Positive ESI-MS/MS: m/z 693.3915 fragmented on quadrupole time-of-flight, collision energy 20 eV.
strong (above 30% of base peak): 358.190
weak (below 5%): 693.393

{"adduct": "[2M+Na]+", "neutral_mass": "335.2009", "formula": "C18H26FN3O2", "rdbe": "7"}
